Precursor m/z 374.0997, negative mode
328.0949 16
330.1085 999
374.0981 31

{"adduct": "[M-H]-", "candidate_formulas": "C23H15F2NO2 (-0.3 ppm), C15H17ClF3N5O (-1.1 ppm), C18H13N7O3 (-2.7 ppm), C11H19ClN9O2P (-4.8 ppm); 56 CHNOPSFCl formulas within 5 ppm", "formula": "C23H15F2NO2", "precursor_ion": "C23H14F2NO2-", "fragments": "330.1085 C22H14F2N-", "name": "Brequinar", "smiles": "Cc1c(-c2ccc(-c3ccccc3F)cc2)nc2ccc(F)cc2c1C(=O)O", "instrument": "Orbitrap ID-X", "collision_energy": "NCE 20"}
